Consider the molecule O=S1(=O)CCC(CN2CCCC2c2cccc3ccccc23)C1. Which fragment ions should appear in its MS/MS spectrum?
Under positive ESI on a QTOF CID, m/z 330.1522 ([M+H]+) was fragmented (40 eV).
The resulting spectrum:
133.033 = 26 | 141.071 = 13 | 153.070 = 16 | 155.086 = 21 | 162.059 = 11 | 165.071 = 48
166.078 = 100 | 179.086 = 6 | 181.102 = 95 | 188.075 = 35
Collision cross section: 173.1
